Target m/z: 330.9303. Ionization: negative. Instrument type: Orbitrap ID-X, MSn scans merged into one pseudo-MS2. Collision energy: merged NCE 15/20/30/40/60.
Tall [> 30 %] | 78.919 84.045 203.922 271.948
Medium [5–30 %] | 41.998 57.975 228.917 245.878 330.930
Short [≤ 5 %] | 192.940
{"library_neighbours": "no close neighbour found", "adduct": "[M-H]-", "neutral_mass": "331.9386", "formula": "C11H10BrClN2OS", "diagnostic_ions": "78.919 = bromide, 41.998 = cyanate", "groups": "amide; aniline nitrogen; benzene ring; aryl chloride; aryl bromide", "smiles": "O=C(NC(=S)Nc1ccc(Br)c(Cl)c1)C1CC1", "name": "N-[(4-bromo-3-chlorophenyl)carbamothioyl]cyclopropanecarboxamide"}
